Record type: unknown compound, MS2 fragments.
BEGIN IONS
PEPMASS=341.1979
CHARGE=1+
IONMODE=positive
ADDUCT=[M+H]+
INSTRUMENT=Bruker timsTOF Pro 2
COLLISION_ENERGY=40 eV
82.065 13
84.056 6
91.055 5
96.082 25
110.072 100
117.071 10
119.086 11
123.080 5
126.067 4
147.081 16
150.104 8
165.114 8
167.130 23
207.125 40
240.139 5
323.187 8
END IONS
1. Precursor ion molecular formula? C19H25N4O2+
2. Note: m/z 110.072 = C5H8N3+
3. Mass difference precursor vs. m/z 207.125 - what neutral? C9H10O
4. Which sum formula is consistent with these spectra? C19H24N4O2
5. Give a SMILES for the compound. c1c(OCC(=O)N2CCC(c3nncn3C)CC2)ccc2c1CCC2
